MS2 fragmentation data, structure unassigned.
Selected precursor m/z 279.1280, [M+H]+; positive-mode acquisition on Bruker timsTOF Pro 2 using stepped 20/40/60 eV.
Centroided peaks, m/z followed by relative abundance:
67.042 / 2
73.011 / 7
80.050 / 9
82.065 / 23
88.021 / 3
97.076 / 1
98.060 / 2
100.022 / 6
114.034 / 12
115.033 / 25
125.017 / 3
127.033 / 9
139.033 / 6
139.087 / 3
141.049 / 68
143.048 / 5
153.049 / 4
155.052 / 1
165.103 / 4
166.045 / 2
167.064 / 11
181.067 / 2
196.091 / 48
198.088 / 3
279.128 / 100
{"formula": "C13H18N4OS", "smiles": "Cc1csc(N2CCN(Cc3cc(C)on3)CC2)n1"}
